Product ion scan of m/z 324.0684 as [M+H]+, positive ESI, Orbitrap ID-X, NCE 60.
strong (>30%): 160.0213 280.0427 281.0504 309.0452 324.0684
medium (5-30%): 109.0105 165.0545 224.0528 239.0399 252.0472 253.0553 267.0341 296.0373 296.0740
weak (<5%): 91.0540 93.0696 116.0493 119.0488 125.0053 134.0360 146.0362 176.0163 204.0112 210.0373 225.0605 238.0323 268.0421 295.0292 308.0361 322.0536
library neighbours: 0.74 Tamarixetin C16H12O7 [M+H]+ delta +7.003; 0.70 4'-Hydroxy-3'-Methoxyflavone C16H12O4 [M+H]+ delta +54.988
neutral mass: 323.0616
candidate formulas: C13H20Cl2NO2P (+0.8 ppm), C13H14ClN5OS (+1.1 ppm), C18H13NO3S (-1.5 ppm), C12H14N5O2PS (+1.7 ppm); 36 CHNOPSFCl formulas within 5 ppm
formula: C18H13NO3S
class: 1-benzopyrans
smiles: CCc1cc2c(=O)c(-c3nc4ccccc4s3)coc2cc1O
